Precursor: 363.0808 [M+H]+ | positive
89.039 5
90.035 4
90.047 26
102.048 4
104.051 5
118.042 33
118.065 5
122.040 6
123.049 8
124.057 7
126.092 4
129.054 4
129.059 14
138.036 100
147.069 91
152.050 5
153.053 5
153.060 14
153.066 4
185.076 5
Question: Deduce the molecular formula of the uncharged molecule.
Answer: C17H15FN2O4S
Question: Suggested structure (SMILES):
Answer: O=C1NCCc2ccc(S(=O)(=O)N3CCOc4cccc(F)c43)cc21
Question: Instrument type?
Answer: Bruker timsTOF Pro 2
Question: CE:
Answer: 60 eV
Question: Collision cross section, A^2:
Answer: 195.0
